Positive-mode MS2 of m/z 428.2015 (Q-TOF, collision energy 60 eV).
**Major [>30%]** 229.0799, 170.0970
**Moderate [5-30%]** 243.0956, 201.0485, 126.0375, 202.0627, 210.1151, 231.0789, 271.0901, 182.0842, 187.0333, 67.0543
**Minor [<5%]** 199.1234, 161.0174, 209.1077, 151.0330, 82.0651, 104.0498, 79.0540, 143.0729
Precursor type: [M+H]+. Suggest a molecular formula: C23H29N3O3S. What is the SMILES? CCOC(=O)C1CCN(C(=O)CSc2nc3c(n2-c2ccccc2)CCCC3)CC1.
